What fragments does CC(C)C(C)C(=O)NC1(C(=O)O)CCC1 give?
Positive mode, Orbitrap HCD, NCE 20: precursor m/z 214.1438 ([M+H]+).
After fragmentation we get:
41.038 30 C3H5+
43.054 49 C3H7+
70.065 376 C4H8N+
71.085 999 C5H11+
99.080 36 C6H11O+
116.070 446 C5H10NO2+
